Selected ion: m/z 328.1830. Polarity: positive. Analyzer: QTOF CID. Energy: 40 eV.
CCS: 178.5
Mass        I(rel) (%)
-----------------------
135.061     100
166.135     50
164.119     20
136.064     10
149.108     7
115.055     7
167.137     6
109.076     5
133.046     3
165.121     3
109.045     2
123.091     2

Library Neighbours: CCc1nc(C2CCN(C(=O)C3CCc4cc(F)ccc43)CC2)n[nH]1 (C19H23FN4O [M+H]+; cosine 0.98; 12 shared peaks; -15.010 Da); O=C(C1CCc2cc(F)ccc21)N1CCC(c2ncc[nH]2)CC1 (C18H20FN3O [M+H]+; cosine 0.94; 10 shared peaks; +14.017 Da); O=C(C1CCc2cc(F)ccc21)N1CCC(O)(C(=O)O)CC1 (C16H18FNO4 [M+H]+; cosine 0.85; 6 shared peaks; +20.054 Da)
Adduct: [M+H]+
Candidate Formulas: C21H26ClN (+1.1 ppm), C11H21N9O3 (-3.1 ppm), C19H22FN3O (+3.2 ppm), C19H25N3S (-3.7 ppm), C13H27ClFN3O3 (+9.9 ppm); 29 CHNOPSFCl formulas within 10 ppm
Formula: C19H22FN3O
Fragments: 135.061 C9H8F+, 115.055 C9H7+, 109.076 C6H9N2+
Smiles: Cc1cc(C2CCN(C(=O)C3CCc4cc(F)ccc43)CC2)[nH]n1
